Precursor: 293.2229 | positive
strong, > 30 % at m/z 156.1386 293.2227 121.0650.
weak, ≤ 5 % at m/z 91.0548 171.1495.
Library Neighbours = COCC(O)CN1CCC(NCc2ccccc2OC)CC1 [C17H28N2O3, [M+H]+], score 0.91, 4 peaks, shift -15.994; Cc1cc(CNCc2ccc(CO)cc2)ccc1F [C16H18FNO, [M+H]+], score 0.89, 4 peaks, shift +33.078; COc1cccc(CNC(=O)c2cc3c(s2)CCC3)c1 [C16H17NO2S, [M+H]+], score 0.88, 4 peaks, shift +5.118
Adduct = [M+H]+
Candidate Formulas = C17H28N2O2 (+1.9 ppm), C15H33O3P (-3.8 ppm), C16H33ClO2 (-4.4 ppm); 8 CHNOPSFCl formulas within 10 ppm
Formula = C17H28N2O2
Groups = alcohol, methoxy, secondary amine, tertiary amine, benzene ring, piperidine
Smiles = COc1ccccc1CNC1CCN(CC(C)(C)O)CC1
Instrument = Bruker timsTOF Pro 2
Collision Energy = 20 eV
Ccs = 168.7
